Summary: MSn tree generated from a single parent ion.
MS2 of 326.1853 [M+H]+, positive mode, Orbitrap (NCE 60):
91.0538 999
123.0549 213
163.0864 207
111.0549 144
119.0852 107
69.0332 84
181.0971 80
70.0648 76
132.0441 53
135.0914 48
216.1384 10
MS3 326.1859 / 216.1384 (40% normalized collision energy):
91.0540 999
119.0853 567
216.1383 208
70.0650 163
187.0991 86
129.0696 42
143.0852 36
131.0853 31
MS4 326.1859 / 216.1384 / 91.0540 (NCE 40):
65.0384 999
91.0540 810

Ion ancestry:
C19H24N3O2+, minus C5H6N2O gives C14H18NO+, minus C7H11NO gives C7H7+
FORMULA: C19H23N3O2
SMILES: CCC(C(=O)N1CC(Cn2nc(C)ccc2=O)C1)c1ccccc1
